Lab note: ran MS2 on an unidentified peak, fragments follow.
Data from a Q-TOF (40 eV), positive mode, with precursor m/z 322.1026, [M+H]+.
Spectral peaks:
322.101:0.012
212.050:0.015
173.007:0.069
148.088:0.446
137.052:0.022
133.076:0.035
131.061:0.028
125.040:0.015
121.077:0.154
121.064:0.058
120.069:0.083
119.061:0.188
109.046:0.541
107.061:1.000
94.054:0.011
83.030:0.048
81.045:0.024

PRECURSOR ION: C15H17FN3O2S+
DIAGNOSTIC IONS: 109.046 = fluorobenzyl
FORMULA: C15H16FN3O2S
SMILES: Cc1cc(F)ccc1S(=O)(=O)N1CCC(c2ncccn2)C1
